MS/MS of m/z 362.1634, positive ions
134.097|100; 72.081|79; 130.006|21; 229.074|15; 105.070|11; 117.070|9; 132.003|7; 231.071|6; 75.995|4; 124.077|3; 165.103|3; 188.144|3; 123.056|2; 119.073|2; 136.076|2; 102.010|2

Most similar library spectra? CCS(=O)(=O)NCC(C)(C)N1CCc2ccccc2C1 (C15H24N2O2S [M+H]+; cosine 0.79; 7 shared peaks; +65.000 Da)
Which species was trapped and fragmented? [M+H]+
Neutral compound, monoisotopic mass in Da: 361.1557
Formulas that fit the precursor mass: C19H24ClN3O2 (+1.2 ppm), C17H29ClNO3P (-3.4 ppm), C13H26ClF2N3O4 (-5.2 ppm), C12H23N7O4S (+8.0 ppm), C11H25ClFN5O5 (+9.1 ppm); 67 CHNOPSFCl formulas within 10 ppm
MolecularFormula: C19H24ClN3O2
Elemental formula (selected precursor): C19H25ClN3O2+
Annotate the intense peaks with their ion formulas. 229.074 C10H14ClN2O2+, 134.097 C9H12N+, 130.006 C5H5ClNO+, 105.070 C8H9+, 72.081 C4H10N+
Determine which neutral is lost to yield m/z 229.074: C9H11N
Annotated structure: C(NC(=O)Cc1c(C)noc1Cl)C(C)(C)N1CCc2ccccc2C1
Instrument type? Bruker timsTOF Pro 2
Which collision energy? 40 eV
Collision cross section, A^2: 184.2
